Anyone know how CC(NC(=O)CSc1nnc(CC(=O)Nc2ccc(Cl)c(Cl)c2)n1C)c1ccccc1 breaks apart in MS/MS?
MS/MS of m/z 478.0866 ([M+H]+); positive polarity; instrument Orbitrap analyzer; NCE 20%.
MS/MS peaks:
strong (>30%): 356.9976 374.0240 478.0869
medium (5-30%): 105.0695
